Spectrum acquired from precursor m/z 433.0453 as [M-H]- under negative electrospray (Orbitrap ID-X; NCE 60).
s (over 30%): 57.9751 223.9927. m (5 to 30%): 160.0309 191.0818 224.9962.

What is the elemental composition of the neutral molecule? C18H15FN4O4S2. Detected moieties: methoxy; nitrile; sulfonamide; benzene ring; aryl fluoride. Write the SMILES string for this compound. COc1ccc(CN(c2ncns2)S(=O)(=O)c2ccc(F)c(C#N)c2)c(OC)c1.
